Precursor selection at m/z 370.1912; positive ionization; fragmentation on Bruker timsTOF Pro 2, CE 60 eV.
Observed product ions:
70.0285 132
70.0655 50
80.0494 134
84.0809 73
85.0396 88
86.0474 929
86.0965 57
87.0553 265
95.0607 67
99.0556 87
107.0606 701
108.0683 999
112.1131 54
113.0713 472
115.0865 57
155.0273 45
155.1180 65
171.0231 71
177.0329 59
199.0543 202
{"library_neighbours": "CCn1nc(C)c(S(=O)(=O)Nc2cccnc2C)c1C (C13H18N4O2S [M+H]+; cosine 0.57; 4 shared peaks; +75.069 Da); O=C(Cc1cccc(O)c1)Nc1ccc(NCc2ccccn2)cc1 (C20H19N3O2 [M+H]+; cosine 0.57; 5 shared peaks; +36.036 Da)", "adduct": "[M+H]+", "formula": "C16H27N5O3S", "precursor_ion": "C16H28N5O3S+", "smiles": "CCN(CCNC(=O)N1CCS(=O)(=O)CC1c1cnn(C)c1)C1CC1"}
